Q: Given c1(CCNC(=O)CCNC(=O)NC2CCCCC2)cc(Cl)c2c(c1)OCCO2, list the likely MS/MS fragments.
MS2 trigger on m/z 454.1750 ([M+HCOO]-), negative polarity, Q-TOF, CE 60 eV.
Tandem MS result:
{"mzs": [154.990,183.022,123.093,141.103,267.063], "intensities": [100,38,25,18,9]}
